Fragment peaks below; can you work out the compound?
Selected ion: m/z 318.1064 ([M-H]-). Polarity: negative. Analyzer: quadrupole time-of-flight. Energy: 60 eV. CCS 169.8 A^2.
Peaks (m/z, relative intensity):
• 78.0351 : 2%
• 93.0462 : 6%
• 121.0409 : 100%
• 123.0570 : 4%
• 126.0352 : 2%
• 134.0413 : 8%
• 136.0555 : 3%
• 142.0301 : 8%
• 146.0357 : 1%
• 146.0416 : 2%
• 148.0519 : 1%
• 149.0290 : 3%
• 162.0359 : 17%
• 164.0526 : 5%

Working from [M-H]-: M = 318.1064 + 1.0073 = 319.1137 Da.
Against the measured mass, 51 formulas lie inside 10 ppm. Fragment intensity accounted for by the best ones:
C9H15F2N9S -0.8 ppm, 100%
C16H15F2N3O2 +1.4 ppm, 100%
C19H14FN3O +5.0 ppm, 100%
C9H12F3N9O +6.2 ppm, 100%
The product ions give C16H15F2N3O2 and C9H15F2N9S the same support; formula: C16H15F2N3O2 (+1.4 ppm, RDBE 10).
Can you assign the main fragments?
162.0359 C9H5FNO-, loss of C7H9FN2O
142.0301 C9H4NO-, loss of C7H10F2N2O
134.0413 C8H5FN-, loss of C8H9FN2O2
121.0409 C6H5N2O-, loss of C10H9F2NO
93.0462 C5H5N2-, loss of C11H9F2NO2
Identified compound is 6-[3-(2,5-difluorophenyl)propanoyl]-3H,4H,5H,6H,7H,8H-pyrido[4,3-d]pyrimidin-4-one; C16H15F2N3O2; c1(CCC(=O)N2CCc3nc[nH]c(=O)c3C2)cc(F)ccc1F
